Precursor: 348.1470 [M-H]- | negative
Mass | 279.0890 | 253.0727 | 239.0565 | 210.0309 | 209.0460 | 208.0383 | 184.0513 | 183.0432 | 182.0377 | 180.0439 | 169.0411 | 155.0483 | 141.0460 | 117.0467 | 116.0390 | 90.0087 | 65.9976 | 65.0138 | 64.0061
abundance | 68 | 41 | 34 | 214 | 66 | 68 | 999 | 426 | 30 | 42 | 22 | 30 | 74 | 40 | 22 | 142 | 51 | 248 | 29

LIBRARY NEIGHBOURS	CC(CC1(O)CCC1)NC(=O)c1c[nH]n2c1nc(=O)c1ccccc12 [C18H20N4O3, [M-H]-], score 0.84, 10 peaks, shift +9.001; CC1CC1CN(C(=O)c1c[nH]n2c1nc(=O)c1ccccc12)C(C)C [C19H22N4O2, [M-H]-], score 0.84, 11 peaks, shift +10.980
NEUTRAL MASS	349.1539
FORMULA	C19H19N5O2
SMILES	CC(C1CC1)N(CCC#N)C(=O)c1c[nH]n2c1nc(=O)c1ccccc12
INSTRUMENT	Bruker timsTOF Pro 2
COLLISION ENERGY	60 eV
CCS	182.3
